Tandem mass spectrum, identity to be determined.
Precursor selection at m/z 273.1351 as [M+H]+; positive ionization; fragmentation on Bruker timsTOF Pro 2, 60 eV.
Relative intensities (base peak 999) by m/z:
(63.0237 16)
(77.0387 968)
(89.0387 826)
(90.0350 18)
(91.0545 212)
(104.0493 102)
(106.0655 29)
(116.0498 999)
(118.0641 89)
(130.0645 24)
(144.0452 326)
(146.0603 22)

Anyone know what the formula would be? C14H16N4O2
Structure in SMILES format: O=C(NCC1CCOC1)c1cn(-c2ccccc2)nn1
